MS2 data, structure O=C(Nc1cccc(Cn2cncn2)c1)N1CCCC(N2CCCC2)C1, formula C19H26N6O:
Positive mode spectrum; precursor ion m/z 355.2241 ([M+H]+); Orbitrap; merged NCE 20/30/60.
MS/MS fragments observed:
W, up to 5%:
67.0540 72.0806 124.1118
M, 5 to 30%:
55.0540 56.0493 82.0649 112.0755 132.0442 153.1384 155.1541 201.0770 215.1178 284.1506
S, over 30%:
84.0805 181.1334 355.2235
